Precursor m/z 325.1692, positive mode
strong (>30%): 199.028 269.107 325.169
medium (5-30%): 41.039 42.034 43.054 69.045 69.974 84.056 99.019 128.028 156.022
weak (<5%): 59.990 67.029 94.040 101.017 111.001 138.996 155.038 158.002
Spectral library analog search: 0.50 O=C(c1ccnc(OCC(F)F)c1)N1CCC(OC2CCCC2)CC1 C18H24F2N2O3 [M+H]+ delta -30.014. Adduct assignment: [M+H]+. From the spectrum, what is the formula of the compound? C15H24N4O2S. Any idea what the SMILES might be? C(C)(CC)Sc1nc2c(c(=O)[nH]c(=O)n2C)n1CCCCC. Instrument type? Orbitrap ID-X, MSn scans merged into one pseudo-MS2. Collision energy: stepped or merged NCE 20/30/40/60.
